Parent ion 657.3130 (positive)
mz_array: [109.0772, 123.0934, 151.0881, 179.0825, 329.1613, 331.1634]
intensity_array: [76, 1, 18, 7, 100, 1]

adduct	[2M+H]+
neutral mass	328.1535
formula	C17H20N4O3
smiles	COc1ccc(-c2noc(CCc3c(C)n[nH]c3C)n2)cc1OC
instrument	Bruker timsTOF Pro 2
collision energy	stepped 20/40/60 eV
ccs	236.7
